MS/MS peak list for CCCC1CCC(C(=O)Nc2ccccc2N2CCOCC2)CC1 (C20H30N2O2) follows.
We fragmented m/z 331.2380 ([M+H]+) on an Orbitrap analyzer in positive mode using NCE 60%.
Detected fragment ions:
strong (>30%): 69.070 [C5H9+] 83.085 [C6H11+]
medium (5-30%): 55.054 [C4H7+] 57.070 [C4H9+]
weak (<5%): 41.038 [C3H5+] 179.118 [C10H15N2O+] 188.094 [C11H12N2O+]
